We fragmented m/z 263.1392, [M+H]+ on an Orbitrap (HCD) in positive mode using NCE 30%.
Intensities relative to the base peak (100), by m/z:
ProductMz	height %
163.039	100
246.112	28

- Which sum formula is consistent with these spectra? C14H18N2O3
- What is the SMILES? COC(=O)c1ccc(C(=O)N2CCC(N)CC2)cc1
